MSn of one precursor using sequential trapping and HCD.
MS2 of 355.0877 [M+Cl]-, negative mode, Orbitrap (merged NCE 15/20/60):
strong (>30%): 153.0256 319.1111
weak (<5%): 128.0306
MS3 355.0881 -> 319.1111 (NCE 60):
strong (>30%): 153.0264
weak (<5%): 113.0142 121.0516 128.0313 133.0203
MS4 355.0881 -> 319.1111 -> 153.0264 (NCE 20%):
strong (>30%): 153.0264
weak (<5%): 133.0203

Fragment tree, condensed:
C14H14ClF2N6O- -(ClH)-> C14H13F2N6O-
formula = C14H14F2N6O
smiles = Cn1ncc2c(NCCO)nc(Nc3ccc(F)c(F)c3)nc21
